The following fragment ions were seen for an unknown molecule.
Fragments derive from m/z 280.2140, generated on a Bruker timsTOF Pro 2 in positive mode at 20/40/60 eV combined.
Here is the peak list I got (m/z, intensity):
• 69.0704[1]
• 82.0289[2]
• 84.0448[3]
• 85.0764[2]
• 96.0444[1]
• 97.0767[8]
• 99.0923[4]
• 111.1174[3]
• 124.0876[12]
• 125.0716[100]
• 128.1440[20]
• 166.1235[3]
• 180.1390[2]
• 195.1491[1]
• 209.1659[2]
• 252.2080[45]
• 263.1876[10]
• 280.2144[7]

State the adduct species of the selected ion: [M+H]+. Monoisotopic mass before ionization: 279.2059. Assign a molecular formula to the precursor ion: C14H26N5O+. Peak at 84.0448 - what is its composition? C4H6NO+. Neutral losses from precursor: H3N (ammonia) to 263.1876. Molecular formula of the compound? C14H25N5O. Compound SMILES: NCCCn1cc(C(=O)NCCC2CCCCC2)nn1. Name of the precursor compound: 1-(3-aminopropyl)-N-(2-cyclohexylethyl)-1H-1,2,3-triazole-4-carboxamide.
